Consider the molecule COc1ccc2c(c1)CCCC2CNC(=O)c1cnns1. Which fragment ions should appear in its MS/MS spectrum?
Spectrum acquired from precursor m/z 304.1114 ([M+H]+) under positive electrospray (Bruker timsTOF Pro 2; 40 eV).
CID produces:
87.001 999 C2H3N2S+
175.113 634 C12H15O+
160.088 311
146.073 206
147.082 155 C10H11O+
121.066 143 C8H9O+
105.071 92 C8H9+
Ion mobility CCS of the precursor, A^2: 167.8
